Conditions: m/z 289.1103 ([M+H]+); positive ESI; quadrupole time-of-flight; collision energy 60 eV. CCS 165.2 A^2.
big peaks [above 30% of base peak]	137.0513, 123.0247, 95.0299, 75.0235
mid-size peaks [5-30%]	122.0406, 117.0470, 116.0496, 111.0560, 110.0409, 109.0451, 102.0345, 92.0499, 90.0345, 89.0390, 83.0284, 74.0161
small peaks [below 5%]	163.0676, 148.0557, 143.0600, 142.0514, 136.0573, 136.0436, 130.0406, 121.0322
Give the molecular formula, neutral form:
C14H13FN4O2
Annotation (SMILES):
Cc1noc(CCCc2nnc(-c3ccccc3F)o2)n1
